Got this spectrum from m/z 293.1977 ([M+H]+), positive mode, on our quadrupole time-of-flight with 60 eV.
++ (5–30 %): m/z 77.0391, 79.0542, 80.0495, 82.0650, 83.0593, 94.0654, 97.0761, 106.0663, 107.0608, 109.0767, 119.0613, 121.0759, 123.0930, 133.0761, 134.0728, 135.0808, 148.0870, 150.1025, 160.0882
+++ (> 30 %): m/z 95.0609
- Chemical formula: C15H24N4O2
- Groups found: lactam; secondary amine; pyrazole
- Predicted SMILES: CN1C(=O)CCC(NC2CCCOC2)C1c1ccnn1C
- Compound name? (5R,6R)-1-methyl-6-(1-methyl-1H-pyrazol-5-yl)-5-[(oxan-3-yl)amino]piperidin-2-one
